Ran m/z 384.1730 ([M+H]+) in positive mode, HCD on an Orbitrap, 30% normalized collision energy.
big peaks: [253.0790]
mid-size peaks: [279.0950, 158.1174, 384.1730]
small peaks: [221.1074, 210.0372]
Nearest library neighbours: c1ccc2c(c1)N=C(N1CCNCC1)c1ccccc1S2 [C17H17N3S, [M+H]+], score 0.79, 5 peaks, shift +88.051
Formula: C21H25N3O2S
MS2 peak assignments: 279.0950 C17H15N2S+; 253.0790 C15H13N2S+; 221.1074 C15H13N2+; 158.1174 C8H16NO2+
Identity: quetiapine
Any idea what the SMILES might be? OCCOCCN1CCN(C2=Nc3ccccc3Sc3ccccc32)CC1
